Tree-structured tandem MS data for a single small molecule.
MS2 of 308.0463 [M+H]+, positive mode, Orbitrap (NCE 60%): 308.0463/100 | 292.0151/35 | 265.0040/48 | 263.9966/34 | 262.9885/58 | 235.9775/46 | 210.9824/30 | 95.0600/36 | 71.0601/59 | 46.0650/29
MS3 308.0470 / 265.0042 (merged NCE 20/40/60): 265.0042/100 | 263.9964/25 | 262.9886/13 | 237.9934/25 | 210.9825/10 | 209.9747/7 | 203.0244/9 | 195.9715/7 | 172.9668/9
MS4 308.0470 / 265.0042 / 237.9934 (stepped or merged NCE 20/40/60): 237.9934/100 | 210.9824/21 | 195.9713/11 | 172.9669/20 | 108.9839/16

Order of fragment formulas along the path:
C13H12Cl2N5+, minus C2H5N gives C11H7Cl2N4+, minus CHN gives C10H6Cl2N3+
formula	C13H11Cl2N5
smiles	CN(C)c1ncnc2c1cnn2-c1ccc(Cl)c(Cl)c1
